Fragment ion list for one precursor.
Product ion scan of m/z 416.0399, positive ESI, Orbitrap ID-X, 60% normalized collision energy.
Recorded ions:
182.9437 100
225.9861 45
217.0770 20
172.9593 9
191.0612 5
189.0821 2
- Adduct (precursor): [M+H]+
- Determine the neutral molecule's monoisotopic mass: 415.0332
- What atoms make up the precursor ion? C19H16BrFN3O2+
- Product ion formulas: 225.9861 C9H9BrNO+; 217.0770 C12H10FN2O+; 191.0612 C10H8FN2O+; 182.9437 C7H4BrO+
- m/z 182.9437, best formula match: C7H4BrO+
- How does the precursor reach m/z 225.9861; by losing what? C10H7FN2O
- Based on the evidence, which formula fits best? C19H15BrFN3O2
- Calculate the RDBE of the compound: 13
- Anyone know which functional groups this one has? amide, benzene ring, aryl fluoride, aryl bromide
- Elucidated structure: O=C(NCCn1nc(-c2ccc(F)cc2)ccc1=O)c1cccc(Br)c1
